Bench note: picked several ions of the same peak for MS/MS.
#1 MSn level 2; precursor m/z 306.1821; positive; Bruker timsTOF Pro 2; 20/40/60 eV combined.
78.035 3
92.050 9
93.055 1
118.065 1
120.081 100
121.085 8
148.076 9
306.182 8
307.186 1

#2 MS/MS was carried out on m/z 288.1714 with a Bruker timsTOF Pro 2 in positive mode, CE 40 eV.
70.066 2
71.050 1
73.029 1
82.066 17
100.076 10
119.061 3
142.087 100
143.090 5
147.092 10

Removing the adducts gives 305.1748 from 306.1821 as [M+H]+, 305.1747 from 288.1714 as [M+H-H2O]+.
What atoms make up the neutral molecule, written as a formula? C16H23N3O3
What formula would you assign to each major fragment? from the [M+H-H2O]+ precursor, 147.092 C9H11N2+, 142.087 C7H12NO2+, 100.076 C5H10NO+, 82.066 C5H8N+
SMILES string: COCC(=O)N1CCN(C(=O)C(C)(C)c2ccccn2)CC1
